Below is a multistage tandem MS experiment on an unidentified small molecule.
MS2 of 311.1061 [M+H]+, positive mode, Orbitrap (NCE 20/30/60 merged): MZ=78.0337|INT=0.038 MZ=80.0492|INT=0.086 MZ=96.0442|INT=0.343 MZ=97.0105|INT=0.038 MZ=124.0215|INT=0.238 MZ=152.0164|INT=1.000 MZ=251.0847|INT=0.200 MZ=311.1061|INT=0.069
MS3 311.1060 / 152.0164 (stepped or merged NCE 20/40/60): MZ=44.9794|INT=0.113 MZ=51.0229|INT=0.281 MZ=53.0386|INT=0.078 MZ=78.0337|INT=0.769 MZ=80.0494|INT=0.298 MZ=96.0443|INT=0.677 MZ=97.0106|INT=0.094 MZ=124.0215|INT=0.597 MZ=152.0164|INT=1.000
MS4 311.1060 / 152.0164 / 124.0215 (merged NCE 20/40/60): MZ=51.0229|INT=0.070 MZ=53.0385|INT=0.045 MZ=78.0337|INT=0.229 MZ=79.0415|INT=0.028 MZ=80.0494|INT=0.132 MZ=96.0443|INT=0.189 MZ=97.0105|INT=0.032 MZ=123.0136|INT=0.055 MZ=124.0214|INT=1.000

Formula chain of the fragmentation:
C14H19N2O4S+, minus C7H13NO3 gives C7H6NOS+, minus CO gives C6H6NS+
1. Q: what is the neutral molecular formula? C14H18N2O4S
2. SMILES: COC(=O)C1CC(OC)CN1C(=O)c1cccnc1SC
